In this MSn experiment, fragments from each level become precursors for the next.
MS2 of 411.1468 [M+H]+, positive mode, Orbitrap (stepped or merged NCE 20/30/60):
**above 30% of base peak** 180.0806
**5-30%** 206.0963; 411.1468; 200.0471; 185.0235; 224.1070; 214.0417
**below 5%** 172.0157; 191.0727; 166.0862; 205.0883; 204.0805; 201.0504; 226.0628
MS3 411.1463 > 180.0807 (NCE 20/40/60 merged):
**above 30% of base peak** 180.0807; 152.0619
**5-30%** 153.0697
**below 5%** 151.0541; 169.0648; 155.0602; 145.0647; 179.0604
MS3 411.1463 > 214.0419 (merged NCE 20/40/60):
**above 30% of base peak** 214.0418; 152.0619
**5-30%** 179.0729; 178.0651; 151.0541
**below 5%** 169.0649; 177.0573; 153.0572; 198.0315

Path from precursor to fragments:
C23H24ClN2O3+ -(C10H14ClNO3)-> C13H10N+
Formula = C23H23ClN2O3
Smiles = COc1cc(NCC(O)Cn2c3ccccc3c3ccccc32)c(OC)cc1Cl
